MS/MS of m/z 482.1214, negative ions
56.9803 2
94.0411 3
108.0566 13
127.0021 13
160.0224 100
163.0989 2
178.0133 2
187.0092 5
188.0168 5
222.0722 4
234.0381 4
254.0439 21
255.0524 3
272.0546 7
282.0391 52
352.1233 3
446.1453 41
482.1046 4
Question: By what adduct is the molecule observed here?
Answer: [M+Cl]-
Question: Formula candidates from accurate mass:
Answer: C14H28F2N5O5PS (+0.7 ppm), C24H22FN5OS (-2.0 ppm), C12H25F3N9O2PS (-4.8 ppm); 107 CHNOPSFCl formulas within 5 ppm
Question: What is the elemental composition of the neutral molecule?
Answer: C24H22FN5OS
Question: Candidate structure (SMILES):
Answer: O=C(Cc1c(Sc2cccc(F)c2)[nH]c2ccccc12)N1CCN(c2ncccn2)CC1
Question: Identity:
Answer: 2-{2-[(3-FLUOROPHENYL)SULFANYL]-1H-INDOL-3-YL}-1-[4-(PYRIMIDIN-2-YL)PIPERAZIN-1-YL]ETHAN-1-ONE
Question: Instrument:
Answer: Orbitrap ID-X, MSn scans merged into one pseudo-MS2
Question: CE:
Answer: NCE 20/30/40/60 merged
